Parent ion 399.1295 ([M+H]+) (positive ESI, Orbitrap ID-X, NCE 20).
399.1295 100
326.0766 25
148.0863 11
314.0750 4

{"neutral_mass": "398.1224", "candidate_formulas": "C17H20F2N4O3S (-0.5 ppm), C22H23ClN2OS (+0.7 ppm), C20H16F6N2 (+1.1 ppm), C20H25ClFO3P (+2.1 ppm); 86 CHNOPSFCl formulas within 5 ppm", "formula": "C17H20F2N4O3S", "smiles": "CCC(=O)NCc1nc2c(n1C)CN(S(=O)(=O)c1ccc(F)cc1F)CC2", "name": "N-{[5-(2,4-DIFLUOROBENZENESULFONYL)-3-METHYL-3H,4H,5H,6H,7H-IMIDAZO[4,5-C]PYRIDIN-2-YL]METHYL}PROPANAMIDE"}
